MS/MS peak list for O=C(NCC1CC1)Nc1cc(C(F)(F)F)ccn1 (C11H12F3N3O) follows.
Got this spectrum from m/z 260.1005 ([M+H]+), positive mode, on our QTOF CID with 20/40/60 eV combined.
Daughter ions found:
peak 72.0808 / 4 <C4H10N+>
peak 75.0042 / 5
peak 126.0155 / 22 <C6H2F2N+>
peak 146.0217 / 53 <C6H3F3N+>
peak 163.0483 / 100 <C6H6F3N2+>
peak 189.0275 / 27 <C7H4F3N2O+>
peak 206.0539 / 16 <C7H7F3N3O+>
peak 260.1002 / 13 <C11H13F3N3O+>
Collision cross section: 155.7
